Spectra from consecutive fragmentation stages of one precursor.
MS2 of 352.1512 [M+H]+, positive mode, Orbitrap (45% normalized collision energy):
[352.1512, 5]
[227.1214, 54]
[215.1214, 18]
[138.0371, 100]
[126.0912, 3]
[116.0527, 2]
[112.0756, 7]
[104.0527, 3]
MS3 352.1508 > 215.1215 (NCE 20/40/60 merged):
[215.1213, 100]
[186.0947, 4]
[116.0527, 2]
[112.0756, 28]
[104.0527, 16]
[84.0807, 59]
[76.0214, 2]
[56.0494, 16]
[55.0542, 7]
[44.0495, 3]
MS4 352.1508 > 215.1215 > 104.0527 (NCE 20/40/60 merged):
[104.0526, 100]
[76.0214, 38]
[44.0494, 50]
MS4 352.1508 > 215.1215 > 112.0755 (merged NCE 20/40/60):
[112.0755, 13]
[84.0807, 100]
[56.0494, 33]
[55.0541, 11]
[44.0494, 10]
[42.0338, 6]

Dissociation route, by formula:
C17H26N3OS2+ -(C7H7NS)-> C10H19N2OS+ -(C6H9NO)-> C4H10NS+
C17H26N3OS2+ -(C7H7NS)-> C10H19N2OS+ -(C4H9NS)-> C6H10NO+
FORMULA: C17H25N3OS2
SMILES: O=C(C1CCCN(Cc2nc3c(s2)CCC3)C1)N1CCSCC1
